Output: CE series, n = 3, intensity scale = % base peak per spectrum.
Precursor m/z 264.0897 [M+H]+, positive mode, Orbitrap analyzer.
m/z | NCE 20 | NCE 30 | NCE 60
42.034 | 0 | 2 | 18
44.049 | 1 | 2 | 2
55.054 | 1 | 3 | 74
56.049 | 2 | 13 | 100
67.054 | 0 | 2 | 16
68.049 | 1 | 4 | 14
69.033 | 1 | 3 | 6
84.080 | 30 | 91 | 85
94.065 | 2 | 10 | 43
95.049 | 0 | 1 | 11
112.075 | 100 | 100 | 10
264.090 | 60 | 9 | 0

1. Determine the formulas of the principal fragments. 84.080 C5H10N+, 68.049 C4H6N+, 67.054 C5H7+, 56.049 C3H6N+, 55.054 C4H7+, 42.034 C2H4N+
2. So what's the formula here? C13H14ClN3O
3. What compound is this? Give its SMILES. Clc1ccc(-c2noc(C3CCNCC3)n2)cc1
